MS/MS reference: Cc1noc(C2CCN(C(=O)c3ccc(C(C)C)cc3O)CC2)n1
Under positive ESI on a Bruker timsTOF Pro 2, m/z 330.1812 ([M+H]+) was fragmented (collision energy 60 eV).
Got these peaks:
{"mz": [77.039, 79.054, 84.081, 91.055, 105.071, 107.050, 115.055, 119.050, 120.058, 148.053, 163.076, 168.114], "y": [94, 82, 119, 369, 62, 118, 99, 350, 848, 999, 817, 63]}
Collision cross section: 186.2
